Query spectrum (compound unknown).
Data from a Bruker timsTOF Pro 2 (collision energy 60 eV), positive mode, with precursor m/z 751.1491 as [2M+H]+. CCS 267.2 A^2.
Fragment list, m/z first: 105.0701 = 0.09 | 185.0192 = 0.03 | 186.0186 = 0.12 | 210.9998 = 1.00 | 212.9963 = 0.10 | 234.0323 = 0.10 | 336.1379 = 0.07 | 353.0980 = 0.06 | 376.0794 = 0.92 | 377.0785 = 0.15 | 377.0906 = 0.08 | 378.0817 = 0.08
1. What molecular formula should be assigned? C17H17N3O3S2
2. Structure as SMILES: CN(C)c1nc2sc(C(=O)Nc3ccc4c(c3)OCCCO4)cc2s1
